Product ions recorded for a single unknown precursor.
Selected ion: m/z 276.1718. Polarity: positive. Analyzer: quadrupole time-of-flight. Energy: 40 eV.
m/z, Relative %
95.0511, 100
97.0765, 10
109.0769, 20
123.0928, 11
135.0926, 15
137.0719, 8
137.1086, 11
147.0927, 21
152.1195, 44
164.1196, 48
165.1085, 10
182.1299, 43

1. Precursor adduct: [M+H]+
2. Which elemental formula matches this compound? C15H21N3O2
3. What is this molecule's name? 2-cyclobutylidene-N-[(2R,3S)-2-(1,5-dimethyl-1H-pyrazol-4-yl)oxolan-3-yl]acetamide
4. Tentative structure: n1cc(C2OCCC2NC(=O)C=C2CCC2)c(C)n1C
